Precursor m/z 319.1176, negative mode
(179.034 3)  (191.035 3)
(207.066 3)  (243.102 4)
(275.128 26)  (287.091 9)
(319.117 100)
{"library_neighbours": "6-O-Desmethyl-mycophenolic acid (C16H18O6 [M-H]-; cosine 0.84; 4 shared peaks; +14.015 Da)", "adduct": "[M-H]-", "candidate_formulas": "C16H15F3N4 (0.0 ppm), C17H20O6 (-3.5 ppm), C8H22F2N6OS2 (-4.9 ppm); 27 CHNOPSFCl formulas within 5 ppm", "formula": "C17H20O6", "fragments": "287.091 C16H15O5-, 275.128 C16H19O4-, 243.102 C15H15O3-", "smiles": "C(C)(=CCc1c(O)c2c(c(C)c1OC)COC2=O)CCC(=O)O", "name": "mycophenolic acid", "instrument": "Orbitrap ID-X", "collision_energy": "20% (normalized)"}
